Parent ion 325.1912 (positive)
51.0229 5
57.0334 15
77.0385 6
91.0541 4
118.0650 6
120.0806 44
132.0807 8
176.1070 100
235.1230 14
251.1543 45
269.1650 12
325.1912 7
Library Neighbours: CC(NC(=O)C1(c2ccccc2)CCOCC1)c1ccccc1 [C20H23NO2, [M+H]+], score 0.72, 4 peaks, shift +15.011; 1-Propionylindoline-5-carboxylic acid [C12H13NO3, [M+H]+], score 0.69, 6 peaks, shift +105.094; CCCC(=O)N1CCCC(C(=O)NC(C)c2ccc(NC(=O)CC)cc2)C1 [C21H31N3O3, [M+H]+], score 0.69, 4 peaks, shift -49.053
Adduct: [M+H]+
Candidate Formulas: C20H24N2O2 (+0.4 ppm), C13H24N8S (-1.7 ppm), C14H30Cl2N4 (-2.6 ppm); 13 CHNOPSFCl formulas within 5 ppm
Formula: C20H24N2O2
Smiles: CCC(=O)N(CCN(C(=O)CC)c1ccccc1)c1ccccc1
Instrument: Orbitrap ID-X, MSn scans merged into one pseudo-MS2
Collision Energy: merged NCE 15/20/40/60
